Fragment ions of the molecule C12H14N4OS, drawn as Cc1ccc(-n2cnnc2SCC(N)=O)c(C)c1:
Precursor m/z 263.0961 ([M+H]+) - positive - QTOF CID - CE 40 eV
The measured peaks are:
mz = { 105.070, 118.065, 130.066, 142.064, 145.077, 156.081, 157.081, 159.092, 160.099, 164.053, 172.087, 175.045, 184.087, 191.065, 218.075, 246.069 };
relInt = { 14, 15, 53, 10, 9, 11, 12, 14, 12, 100, 9, 9, 8, 13, 27, 7 };
ann = ["C8H9+", "", "", "", "", "", "", "", "", "", "C10H10N3+", "", "", "", "C11H12N3S+", "C12H12N3OS+"]
CCS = 156.6
